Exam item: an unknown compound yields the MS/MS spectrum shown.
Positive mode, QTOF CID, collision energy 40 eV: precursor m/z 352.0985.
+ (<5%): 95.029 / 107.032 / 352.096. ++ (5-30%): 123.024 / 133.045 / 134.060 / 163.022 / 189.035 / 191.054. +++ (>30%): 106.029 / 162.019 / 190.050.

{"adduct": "[M+H-NH3]+", "neutral_mass": "368.1172", "formula": "C20H17FN2O4", "smiles": "CCOc1ccc(NC(=O)c2ccc(-c3ccc(F)cc3)o2)c(C(N)=O)c1"}
